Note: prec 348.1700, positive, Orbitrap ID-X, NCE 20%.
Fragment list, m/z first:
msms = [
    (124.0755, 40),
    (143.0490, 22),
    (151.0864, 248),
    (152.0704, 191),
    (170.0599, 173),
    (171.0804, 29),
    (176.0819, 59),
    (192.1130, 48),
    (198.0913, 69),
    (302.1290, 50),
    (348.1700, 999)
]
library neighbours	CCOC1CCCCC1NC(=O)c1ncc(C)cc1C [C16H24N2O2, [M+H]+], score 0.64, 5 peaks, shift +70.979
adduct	[M+H]+
neutral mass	347.1634
candidate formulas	C13H25N5O4S (0.0 ppm), C13H22F5N3O2 (-1.4 ppm), C21H21N3O2 (-1.9 ppm), C10H23F2N5O6 (+3.1 ppm), C15H26ClN3O4 (+4.4 ppm); 23 CHNOPSFCl formulas within 5 ppm
formula	C21H21N3O2
fragments	198.0913 C13H12NO+, 170.0599 C11H8NO+, 151.0864 C8H11N2O+
groups	amide, benzene ring, pyridine
smiles	CCOc1ccc2ccccc2c1C=NNC(=O)c1ccc(CC)cn1
